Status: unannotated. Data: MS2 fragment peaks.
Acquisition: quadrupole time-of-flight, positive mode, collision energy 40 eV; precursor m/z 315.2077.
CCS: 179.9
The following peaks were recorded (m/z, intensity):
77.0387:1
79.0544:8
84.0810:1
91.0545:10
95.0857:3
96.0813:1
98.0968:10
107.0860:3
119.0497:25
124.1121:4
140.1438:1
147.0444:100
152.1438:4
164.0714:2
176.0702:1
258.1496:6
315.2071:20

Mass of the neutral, [M+H]+ basis: 315.2077 - 1.0073 = 314.2004 Da
Of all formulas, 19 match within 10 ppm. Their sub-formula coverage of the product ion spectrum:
C12H26N8S +1.0 ppm, 86%
C19H26N2O2 +3.2 ppm, 99%
C14H27ClN6 +5.9 ppm, 44%
The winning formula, C19H26N2O2, shows a +3.2 ppm deviation and RDBE 8.
Assign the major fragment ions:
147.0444 C9H7O2+, loss of C10H20N2
119.0497 C8H7O+, loss of C11H20N2O
98.0968 C6H12N+, loss of C13H15NO2
91.0545 C7H7+, loss of C12H20N2O2; benzyl/tropylium
79.0544 C6H7+, loss of C13H20N2O2
Structural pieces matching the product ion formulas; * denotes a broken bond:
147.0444 *C(=O)c1ccc2c(c1)COC2
119.0497 *c1ccc2c(c1)COC2
98.0968 *C1CCCN1CC
We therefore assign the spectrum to C1OCc2ccc(C(=O)N3CCCC3C3CCCN3CC)cc21, a compound of formula C19H26N2O2.
